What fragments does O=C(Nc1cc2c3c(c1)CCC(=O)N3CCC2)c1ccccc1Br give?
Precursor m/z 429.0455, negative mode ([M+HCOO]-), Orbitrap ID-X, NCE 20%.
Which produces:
<pre>
	44.9975   0.17
	78.9181   0.19
	383.0386   1.00 <C19H16BrN2O2->
</pre>
